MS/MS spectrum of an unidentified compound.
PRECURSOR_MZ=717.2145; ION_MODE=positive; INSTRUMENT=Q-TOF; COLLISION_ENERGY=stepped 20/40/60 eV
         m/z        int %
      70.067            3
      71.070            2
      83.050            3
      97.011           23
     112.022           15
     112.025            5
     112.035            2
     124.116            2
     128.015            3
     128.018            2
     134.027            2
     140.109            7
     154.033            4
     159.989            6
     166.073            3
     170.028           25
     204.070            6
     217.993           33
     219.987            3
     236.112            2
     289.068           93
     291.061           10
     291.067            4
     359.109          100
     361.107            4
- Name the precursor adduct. [2M+H]+
- Monoisotopic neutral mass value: 358.1021
- Which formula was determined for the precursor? C30H45N4O8S4+
- Chemical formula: C15H22N2O4S2
- Can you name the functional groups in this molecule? amide; sulfonamide; thiophene
- Proposed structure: CC(=O)NCc1ccc(S(=O)(=O)N(CC2CCOC2)C2CC2)s1
